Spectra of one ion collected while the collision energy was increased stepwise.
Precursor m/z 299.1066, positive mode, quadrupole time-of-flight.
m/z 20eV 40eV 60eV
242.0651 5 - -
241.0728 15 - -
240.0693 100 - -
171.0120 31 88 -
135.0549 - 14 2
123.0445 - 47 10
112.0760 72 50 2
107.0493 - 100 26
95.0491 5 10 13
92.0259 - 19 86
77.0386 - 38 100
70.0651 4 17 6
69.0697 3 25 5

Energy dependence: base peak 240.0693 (C11H14NO3S+) at low CE -> 77.0386 (C6H5+) at high CE.
Q: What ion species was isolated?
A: [M+H]+
Q: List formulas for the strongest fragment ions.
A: 240.0693 C11H14NO3S+; 171.0120 C7H7O3S+; 112.0760 C6H10NO+; 107.0493 C7H7O+; 95.0491 C6H7O+; 92.0259 C6H4O+; 77.0386 C6H5+; 70.0651 C4H8N+
Q: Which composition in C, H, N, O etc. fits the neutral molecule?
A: C13H18N2O4S
Q: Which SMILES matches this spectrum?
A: COc1ccc(S(=O)(=O)NC2(CC(N)=O)CCC2)cc1
